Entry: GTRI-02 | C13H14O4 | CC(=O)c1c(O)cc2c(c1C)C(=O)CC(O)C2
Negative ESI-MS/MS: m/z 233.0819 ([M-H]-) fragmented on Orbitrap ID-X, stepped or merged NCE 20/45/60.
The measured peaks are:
tall (30-100%):
233.081 191.071 121.066
medium (5-30%):
163.076 149.061 173.061 59.014
short (0-5%):
215.071 147.045
